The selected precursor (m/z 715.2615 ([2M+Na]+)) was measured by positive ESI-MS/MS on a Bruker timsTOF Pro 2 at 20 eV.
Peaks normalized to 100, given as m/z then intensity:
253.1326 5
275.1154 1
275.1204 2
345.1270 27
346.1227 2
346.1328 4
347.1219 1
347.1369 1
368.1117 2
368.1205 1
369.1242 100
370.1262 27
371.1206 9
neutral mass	346.1351
fragments	369.1242 C18H22N2NaO3S+; 345.1270 C18H21N2O3S+
formula	C18H22N2O3S
groups	methoxy; aniline nitrogen; sulfonamide; benzene ring
smiles	CCS(=O)(=O)Nc1ccc(NC2CCc3ccccc32)cc1OC
